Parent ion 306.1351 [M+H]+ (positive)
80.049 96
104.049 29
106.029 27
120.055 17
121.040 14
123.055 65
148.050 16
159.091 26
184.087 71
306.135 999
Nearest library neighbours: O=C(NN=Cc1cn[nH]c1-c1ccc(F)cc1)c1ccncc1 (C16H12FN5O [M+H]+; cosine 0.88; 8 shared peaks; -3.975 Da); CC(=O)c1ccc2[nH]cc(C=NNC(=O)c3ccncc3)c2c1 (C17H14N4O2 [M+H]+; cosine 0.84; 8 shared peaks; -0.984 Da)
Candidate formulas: C9H17ClFN9 (-0.4 ppm), C17H15N5O (+0.5 ppm), C11H22F3NO3S (+1.9 ppm), C17H23NS2 (+2.1 ppm), C15H20N3O2P (-4.9 ppm); 16 CHNOPSFCl formulas within 5 ppm
Predicted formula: C17H15N5O
Give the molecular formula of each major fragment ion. 184.087 C11H10N3+, 123.055 C6H7N2O+, 80.049 C5H6N+
Proposed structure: Cc1cn(-c2ccccc2)nc1C=NNC(=O)c1ccncc1
Which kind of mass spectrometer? Orbitrap ID-X
CE: 20% (normalized)
